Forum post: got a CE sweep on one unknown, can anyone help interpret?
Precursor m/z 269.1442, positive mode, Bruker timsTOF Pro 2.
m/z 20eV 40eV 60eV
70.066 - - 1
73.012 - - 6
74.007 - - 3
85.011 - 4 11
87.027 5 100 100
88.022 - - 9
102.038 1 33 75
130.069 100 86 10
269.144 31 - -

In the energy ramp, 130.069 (C6H12NS+) starts as the base peak and 87.027 (C4H7S+) ends as it.
ADDUCT: [M+H]+
FRAGMENTS: 130.069 C6H12NS+; 102.038 C4H8NS+; 87.027 C4H7S+; 85.011 C4H5S+
FORMULA: C12H20N4OS
SMILES: Cc1cc(NC(=O)CN2CCCSCC2)n(C)n1
